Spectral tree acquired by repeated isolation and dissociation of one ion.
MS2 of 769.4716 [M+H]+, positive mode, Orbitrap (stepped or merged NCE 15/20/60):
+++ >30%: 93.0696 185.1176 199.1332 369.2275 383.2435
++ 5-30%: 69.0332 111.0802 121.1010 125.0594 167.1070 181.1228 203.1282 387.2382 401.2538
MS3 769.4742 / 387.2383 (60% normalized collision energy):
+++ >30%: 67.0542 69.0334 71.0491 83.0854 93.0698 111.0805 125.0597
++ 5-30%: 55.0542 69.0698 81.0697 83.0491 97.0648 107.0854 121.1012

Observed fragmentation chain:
C41H69O13+, minus C21H34O6 gives C20H35O7+
{"formula": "C41H68O13", "class": "Carboxylic acids and derivatives / Tetracarboxylic acids and derivatives", "smiles": "O(C(=O)C(C)C1CCC(CC(C)OC(=O)C(C)C2CCC(CC(C)OC(=O)C(C)C3CCC(CC(O)CC)O3)O2)O1)C(C)CC1CCC(C(C)C(=O)O)O1"}
